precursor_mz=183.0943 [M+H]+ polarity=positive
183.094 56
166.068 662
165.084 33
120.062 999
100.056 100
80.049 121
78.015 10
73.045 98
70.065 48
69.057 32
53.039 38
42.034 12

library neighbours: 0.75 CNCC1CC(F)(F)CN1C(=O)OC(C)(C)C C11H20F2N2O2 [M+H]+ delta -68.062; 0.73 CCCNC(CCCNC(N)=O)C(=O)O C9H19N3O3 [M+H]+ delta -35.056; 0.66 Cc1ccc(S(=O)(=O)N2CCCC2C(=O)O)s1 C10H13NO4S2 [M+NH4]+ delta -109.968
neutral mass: 182.0867
formula: C6H12F2N2O2
neutral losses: H3N (ammonia) to 166.068; H2O (water) to 165.084
class: Amino acids, peptides, and analogues
groups: carboxylic acid; primary amine
smiles: NCCCC(N)(C(=O)O)C(F)F
name: Eflornithine
instrument: Orbitrap ID-X
collision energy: NCE 20/30/60 merged
